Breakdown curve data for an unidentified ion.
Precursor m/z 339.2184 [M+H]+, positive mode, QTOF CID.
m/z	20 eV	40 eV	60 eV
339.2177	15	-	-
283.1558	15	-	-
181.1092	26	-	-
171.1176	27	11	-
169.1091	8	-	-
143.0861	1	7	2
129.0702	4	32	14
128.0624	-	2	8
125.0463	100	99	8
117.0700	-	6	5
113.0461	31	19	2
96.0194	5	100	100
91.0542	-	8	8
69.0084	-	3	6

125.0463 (C4H5N4O+) dominates at low energy and 96.0194 (C3H2N3O+) at high energy.
Proposed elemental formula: C20H26N4O
Compound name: 2-(1-tert-butyl-1H-1,2,4-triazole-3-carbonyl)-1-phenyl-2-azaspiro[3.4]octane
Molecular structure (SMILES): CC(C)(C)n1cnc(C(=O)N2CC3(CCCC3)C2c2ccccc2)n1
